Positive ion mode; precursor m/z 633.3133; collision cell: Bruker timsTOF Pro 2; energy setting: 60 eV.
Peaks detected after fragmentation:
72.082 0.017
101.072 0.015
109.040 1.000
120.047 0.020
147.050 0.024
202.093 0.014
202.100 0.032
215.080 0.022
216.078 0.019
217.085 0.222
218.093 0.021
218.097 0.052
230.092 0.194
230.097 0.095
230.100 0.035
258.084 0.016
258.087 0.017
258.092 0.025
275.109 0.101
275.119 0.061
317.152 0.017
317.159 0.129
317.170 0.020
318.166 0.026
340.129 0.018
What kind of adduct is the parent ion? [2M+H]+. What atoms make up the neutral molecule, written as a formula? C16H20N4O3. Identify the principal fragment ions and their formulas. 317.159 C16H21N4O3+, 230.092 C12H12N3O2+, 109.040 C5H5N2O+. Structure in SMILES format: CC(C)NC(=O)COc1ccc(NC(=O)c2cnn(C)c2)cc1.
